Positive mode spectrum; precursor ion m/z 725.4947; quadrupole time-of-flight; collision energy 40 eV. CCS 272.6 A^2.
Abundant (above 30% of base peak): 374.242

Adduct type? [2M+Na]+
Which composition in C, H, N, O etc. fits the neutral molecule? C19H33N3O3
